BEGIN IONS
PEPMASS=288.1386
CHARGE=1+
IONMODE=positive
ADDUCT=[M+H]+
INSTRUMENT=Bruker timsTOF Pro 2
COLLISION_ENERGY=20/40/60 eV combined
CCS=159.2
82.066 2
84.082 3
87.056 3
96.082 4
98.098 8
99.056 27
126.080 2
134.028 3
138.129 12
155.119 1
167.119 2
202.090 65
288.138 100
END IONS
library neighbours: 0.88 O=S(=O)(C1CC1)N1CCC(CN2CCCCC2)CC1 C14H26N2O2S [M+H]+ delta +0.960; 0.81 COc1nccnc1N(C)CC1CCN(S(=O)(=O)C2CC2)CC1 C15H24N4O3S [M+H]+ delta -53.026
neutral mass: 287.1304
formula: C12H21N3O3S
smiles: O=C1NCCN1CC1CCN(S(=O)(=O)C2CC2)CC1
